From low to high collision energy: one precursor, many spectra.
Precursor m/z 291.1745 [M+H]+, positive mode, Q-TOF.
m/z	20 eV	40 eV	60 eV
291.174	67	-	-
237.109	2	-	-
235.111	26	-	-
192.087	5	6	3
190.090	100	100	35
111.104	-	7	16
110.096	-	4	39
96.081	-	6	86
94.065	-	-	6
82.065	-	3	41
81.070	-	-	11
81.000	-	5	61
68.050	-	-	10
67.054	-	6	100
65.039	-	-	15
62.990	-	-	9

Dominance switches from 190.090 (C8H16NO2S+) to 67.054 (C5H7+) across the collision energy range.
Question: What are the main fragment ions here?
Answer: 235.111 C9H19N2O3S+, 190.090 C8H16NO2S+, 111.104 C7H13N+, 110.096 C7H12N+, 96.081 C6H10N+, 82.065 C5H8N+, 81.070 C6H9+, 81.000 CH5O2S+
Question: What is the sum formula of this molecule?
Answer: C13H26N2O3S
Question: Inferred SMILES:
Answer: CN(CC(=O)NC(C)(C)C)C1CCCC1S(C)(=O)=O
